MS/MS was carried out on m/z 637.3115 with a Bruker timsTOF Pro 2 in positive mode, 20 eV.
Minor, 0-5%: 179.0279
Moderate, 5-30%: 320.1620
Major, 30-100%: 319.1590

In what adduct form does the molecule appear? [2M+H]+. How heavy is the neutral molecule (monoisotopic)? 318.1514. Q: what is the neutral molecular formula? C16H22N4OS. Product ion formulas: 319.1590 C16H23N4OS+. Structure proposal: C(=O)(c1cc2c(C)nn(C)c2s1)N1CCN(CC2CC2)CC1. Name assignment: 1-(cyclopropylmethyl)-4-{1,3-dimethyl-1H-thieno[2,3-c]pyrazole-5-carbonyl}piperazine.
